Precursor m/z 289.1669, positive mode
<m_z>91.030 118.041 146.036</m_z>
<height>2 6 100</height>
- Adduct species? [M+H]+
- exact_mass_neutral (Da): 288.1586
- Predicted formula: C15H20N4O2
- Major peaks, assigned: 146.036 C7H4N3O+, 118.041 C6H4N3+
- Propose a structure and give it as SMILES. C(C)(C)COC1CCN(C(=O)c2cnn3cccnc23)C1
- Instrument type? Bruker timsTOF Pro 2
- Energy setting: 40 eV
- Collision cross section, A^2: 168.3
